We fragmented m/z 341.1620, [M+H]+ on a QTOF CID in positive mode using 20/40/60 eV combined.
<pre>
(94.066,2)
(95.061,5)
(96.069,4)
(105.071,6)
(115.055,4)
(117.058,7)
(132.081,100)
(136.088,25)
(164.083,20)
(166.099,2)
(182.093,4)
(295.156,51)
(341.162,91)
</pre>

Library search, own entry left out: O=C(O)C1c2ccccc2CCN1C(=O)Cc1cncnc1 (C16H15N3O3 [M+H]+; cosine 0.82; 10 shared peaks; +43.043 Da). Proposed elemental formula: C18H20N4O3. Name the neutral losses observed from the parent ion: CH2O2 (formic acid (or H2O + CO)) to 295.156. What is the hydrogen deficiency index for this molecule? 11. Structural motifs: carboxylic acid, amide, benzene ring. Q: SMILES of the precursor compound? Cn1nc(C2CC2)nc1CC(=O)N1CCc2ccccc2C1C(=O)O.
